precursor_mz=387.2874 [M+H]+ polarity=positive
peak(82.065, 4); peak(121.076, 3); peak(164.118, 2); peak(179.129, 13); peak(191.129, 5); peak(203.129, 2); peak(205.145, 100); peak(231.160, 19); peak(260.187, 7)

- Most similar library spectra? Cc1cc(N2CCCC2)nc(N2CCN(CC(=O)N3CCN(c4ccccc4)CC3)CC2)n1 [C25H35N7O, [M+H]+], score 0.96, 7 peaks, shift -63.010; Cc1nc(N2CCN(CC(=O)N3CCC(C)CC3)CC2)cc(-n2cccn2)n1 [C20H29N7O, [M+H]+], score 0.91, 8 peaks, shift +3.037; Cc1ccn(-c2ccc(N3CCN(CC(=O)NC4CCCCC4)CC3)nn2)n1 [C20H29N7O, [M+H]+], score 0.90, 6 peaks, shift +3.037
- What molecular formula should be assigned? C21H34N6O
- Identified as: 1-(azepan-1-yl)-2-{4-[2-methyl-6-(pyrrolidin-1-yl)pyrimidin-4-yl]piperazin-1-yl}ethan-1-one
- Proposed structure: Cc1nc(N2CCCC2)cc(N2CCN(CC(=O)N3CCCCCC3)CC2)n1
- Which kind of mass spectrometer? Orbitrap ID-X
- Energy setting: 60% (normalized)
